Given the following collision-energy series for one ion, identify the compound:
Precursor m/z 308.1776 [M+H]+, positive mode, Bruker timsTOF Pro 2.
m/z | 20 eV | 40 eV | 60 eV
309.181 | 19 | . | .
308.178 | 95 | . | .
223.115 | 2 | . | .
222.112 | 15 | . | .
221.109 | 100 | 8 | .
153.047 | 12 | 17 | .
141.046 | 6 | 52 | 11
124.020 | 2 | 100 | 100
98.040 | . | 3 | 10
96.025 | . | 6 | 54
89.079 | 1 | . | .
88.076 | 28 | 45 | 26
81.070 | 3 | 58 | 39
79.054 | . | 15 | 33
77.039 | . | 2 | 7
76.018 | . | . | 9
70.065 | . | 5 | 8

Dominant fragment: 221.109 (C12H14FN2O+) at low energy, 124.020 (C6H3FNO+) at high energy.
1. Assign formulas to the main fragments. 221.109 C12H14FN2O+, 153.047 C7H6FN2O+, 141.046 C6H6FN2O+, 124.020 C6H3FNO+, 96.025 C5H3FN+, 88.076 C4H10NO+, 81.070 C6H9+, 79.054 C6H7+
2. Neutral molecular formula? C16H22FN3O2
3. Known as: 3-fluoro-N-{[1-(morpholin-4-yl)cyclopentyl]methyl}pyridine-4-carboxamide
4. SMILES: O=C(NCC1(N2CCOCC2)CCCC1)c1ccncc1F
